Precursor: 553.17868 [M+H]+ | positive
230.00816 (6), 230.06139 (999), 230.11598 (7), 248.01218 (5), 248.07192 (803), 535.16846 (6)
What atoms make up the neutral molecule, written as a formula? C30H22F2N6O3
Fragment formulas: 230.06139 C13H9FNO2+
What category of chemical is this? Anilides
Canonical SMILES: Cc1ccc(C(=O)Nc2ccc(Oc3cc4cnn(C)c4cc3-c3cn[nH]c3)c(F)c2)c(=O)n1-c1ccc(F)cc1
Proposed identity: Merestinib
Instrument: Orbitrap ID-X
Collision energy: NCE 30
